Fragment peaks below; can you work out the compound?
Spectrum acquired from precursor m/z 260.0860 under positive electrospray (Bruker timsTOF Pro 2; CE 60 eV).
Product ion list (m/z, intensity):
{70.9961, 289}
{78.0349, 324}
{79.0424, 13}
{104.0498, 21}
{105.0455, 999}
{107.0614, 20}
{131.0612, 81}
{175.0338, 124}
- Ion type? [M+H]+
- Molecular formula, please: C13H13N3OS
- Which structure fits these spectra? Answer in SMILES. C(C=C)NC(=O)Cc1csc(-c2ccccn2)n1
